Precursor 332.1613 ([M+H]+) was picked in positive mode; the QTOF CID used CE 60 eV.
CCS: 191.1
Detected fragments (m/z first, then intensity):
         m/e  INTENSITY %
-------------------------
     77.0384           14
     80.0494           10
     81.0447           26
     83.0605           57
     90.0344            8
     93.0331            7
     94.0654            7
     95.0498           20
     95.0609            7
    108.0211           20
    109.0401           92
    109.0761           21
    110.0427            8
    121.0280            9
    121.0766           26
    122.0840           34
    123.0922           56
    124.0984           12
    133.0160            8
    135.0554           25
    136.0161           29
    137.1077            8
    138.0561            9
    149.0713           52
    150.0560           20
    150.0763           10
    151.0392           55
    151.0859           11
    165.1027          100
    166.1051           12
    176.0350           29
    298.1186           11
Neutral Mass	331.1532
Precursor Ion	C17H22N3O4+
Fragments	165.1027 C9H13N2O+, 109.0401 C5H5N2O+, 83.0605 C4H7N2+
Formula	C17H21N3O4
Rdbe	9
Groups	carboxylic acid, amide, methoxy, benzene ring, pyrazole
Smiles	COc1cc(NC(=O)c2cc(C(C)(C)C)nn2C)ccc1C(=O)O
Name	4-(3-tert-butyl-1-methyl-1H-pyrazole-5-amido)-2-methoxybenzoic acid
